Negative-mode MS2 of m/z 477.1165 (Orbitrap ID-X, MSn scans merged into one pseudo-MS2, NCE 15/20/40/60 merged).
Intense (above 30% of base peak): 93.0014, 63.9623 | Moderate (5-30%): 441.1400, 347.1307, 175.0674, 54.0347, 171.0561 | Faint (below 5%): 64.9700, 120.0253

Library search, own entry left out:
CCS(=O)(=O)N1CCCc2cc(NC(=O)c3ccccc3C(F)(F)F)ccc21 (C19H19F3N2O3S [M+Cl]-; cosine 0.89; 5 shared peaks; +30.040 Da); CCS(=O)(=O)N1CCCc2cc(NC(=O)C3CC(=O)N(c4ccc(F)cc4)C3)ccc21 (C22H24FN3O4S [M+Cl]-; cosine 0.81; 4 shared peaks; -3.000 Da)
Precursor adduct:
[M+Cl]-
Elemental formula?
C22H23FN4O3S
Which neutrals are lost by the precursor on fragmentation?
ClH (hydrogen chloride) to 441.1400
Output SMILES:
CCS(=O)(=O)N1CCCc2cc(NC(=O)c3cc(-c4ccc(F)cc4)nn3C)ccc21
